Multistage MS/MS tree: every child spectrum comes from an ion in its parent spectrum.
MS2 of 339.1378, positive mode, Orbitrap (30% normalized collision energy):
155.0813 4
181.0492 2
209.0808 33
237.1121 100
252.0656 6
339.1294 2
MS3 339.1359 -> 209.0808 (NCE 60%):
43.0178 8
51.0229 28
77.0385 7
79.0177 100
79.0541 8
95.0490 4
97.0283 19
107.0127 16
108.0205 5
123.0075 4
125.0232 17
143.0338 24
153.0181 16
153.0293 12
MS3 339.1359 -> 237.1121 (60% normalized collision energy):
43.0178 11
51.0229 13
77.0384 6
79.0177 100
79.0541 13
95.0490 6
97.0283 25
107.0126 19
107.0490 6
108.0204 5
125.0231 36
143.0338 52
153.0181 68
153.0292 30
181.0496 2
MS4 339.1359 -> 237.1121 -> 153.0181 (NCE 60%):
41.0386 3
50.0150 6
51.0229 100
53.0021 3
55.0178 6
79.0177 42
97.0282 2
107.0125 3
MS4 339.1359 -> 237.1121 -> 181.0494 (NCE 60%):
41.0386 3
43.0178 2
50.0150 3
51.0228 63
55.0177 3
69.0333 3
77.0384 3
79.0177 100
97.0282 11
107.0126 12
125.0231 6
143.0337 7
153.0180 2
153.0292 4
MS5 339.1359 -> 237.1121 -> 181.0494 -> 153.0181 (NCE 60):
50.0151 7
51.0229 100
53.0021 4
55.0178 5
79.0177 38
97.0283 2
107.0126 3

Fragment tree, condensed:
C16H23N2O4S+ -(C5H10N2S)-> C11H13O4+
C16H23N2O4S+ -(C3H6N2S)-> C13H17O4+ -(C4H8)-> C9H9O4+ -(C2H4)-> C7H5O4+
What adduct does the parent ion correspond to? [M+H]+
Neutral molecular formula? C16H22N2O4S
Candidate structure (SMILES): CCOc1cc(C(=O)NC2=NCCS2)cc(OCC)c1OCC
